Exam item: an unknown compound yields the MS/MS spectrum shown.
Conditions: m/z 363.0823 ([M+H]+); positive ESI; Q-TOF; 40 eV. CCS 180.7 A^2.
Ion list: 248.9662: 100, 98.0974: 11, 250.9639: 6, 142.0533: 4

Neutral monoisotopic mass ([M+H]+): 363.0823 - 1.0073 = 362.0750 Da
The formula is C16H19BrN4O (+2.2 ppm, RDBE 9).
My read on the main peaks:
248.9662 C10H6BrN2O+, loss of C6H14N2
142.0533 C9H6N2+, loss of C7H14BrN2O
98.0974 C6H12N+, loss of C10H8BrN3O
These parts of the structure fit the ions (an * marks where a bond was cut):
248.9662 *C(=O)c1ccn(-c2cccc(Br)c2)n1
142.0533 *c1cccc(-n2ccc(*)n2)c1
So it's CC1CC(N)CCN1C(=O)c1ccn(-c2cccc(Br)c2)n1, which fits C16H19BrN4O.
